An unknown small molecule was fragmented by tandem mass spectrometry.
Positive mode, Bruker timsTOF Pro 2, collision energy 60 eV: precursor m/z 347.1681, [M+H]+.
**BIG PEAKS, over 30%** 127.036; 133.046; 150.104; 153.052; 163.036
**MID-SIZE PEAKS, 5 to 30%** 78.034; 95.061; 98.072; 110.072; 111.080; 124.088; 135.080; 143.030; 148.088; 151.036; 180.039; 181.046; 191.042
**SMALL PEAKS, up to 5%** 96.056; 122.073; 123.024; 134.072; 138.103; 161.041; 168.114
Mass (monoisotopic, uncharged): 346.1605
Parent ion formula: C18H21F2N4O+
Which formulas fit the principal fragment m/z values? 181.046 C10H7F2O+; 163.036 C10H5F2+; 153.052 C9H7F2+; 151.036 C9H5F2+; 127.036 C7H5F2+; 111.080 C7H11O+; 98.072 C4H8N3+; 78.034 C5H4N+
Propose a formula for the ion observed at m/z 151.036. C9H5F2+
Mass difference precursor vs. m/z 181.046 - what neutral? C8H14N4
What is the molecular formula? C18H20F2N4O
How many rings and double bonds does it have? 10
Substructure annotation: amide; benzene ring; aryl fluoride
Enter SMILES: CCc1nc2n(n1)CC(NC(=O)C1CC1c1ccc(F)c(F)c1)CC2
